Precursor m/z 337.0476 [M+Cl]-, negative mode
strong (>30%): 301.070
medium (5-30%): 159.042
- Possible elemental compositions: C15H9F3N4 (+0.9 ppm), C11H21Cl2FN2S (-1.5 ppm), C13H6N10 (+1.7 ppm), C17H15FO2S (+1.7 ppm), C16H14O6 (-2.8 ppm); 26 CHNOPSFCl formulas within 5 ppm
- Which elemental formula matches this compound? C15H9F3N4
- Neutral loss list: ClH (hydrogen chloride) to 301.070
- Detected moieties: benzene ring, imidazole, trifluoromethyl
- Proposed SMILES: FC(F)(F)c1nc2ccc(-c3nc4ccccc4[nH]3)cc2[nH]1
- Instrument: Orbitrap ID-X
- CE: NCE 60
